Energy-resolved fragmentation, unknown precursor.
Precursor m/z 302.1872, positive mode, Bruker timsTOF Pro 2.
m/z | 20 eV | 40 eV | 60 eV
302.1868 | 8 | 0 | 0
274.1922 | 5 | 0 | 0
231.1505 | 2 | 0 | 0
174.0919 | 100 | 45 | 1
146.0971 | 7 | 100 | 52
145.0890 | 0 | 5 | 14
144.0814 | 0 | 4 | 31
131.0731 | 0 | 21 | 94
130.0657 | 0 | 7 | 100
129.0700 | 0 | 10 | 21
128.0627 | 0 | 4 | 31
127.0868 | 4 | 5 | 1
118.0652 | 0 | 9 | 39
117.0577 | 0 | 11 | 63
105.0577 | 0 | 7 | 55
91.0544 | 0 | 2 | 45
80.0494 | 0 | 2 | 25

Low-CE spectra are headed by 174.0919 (C11H12NO+); high-CE spectra are headed by 130.0657 (C9H8N+).
Question: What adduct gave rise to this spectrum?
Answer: [M+H]+
Question: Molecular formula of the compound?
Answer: C17H23N3O2
Question: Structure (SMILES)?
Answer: CC1C(=O)NCCCN1C(=O)c1cc(C2CC2)[nH]c1C1CC1
